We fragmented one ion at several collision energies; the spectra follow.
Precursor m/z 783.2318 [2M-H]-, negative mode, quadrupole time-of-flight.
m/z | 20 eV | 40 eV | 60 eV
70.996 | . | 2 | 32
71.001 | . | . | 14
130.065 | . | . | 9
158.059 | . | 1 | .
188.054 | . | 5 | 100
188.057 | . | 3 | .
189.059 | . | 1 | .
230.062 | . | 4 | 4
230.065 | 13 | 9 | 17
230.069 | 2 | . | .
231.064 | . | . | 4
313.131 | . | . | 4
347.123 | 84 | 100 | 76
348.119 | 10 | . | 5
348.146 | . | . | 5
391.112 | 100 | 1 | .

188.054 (C11H10NS-) becomes the base peak at high energy, while 391.112 (C22H19N2O3S-) holds that role at low energy.
Question: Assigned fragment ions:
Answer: 391.112 C22H19N2O3S-, 347.123 C21H19N2OS-, 230.065 C13H12NOS-, 188.054 C11H10NS-
Question: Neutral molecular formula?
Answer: C22H20N2O3S
Question: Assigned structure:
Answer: O=C(O)C1CN(C(=O)Cc2csc(Cc3ccccc3)n2)Cc2ccccc21
